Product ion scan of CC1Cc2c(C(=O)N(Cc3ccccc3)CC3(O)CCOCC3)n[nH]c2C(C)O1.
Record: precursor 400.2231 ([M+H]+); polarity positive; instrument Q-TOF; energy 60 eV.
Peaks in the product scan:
Product m/z: 65.039; 67.018; 77.038; 91.054; 135.056; 179.082
Int.: 3; 4; 3; 100; 41; 23
CCS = 201.4
